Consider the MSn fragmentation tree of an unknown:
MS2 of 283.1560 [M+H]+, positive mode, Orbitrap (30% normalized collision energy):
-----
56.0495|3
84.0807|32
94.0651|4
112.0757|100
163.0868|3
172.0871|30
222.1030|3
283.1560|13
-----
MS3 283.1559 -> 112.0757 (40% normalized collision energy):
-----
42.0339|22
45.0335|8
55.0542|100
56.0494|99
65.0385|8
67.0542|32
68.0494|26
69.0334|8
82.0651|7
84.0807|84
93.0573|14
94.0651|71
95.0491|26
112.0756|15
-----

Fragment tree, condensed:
C16H19N4O+ -(C10H9N3)-> C6H10NO+
1. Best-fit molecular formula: C16H18N4O
2. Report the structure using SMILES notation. O=C(Nc1cnc(-c2ccccc2)nc1)C1CCNCC1
3. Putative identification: N-(2-phenylpyrimidin-5-yl)piperidine-4-carboxamide
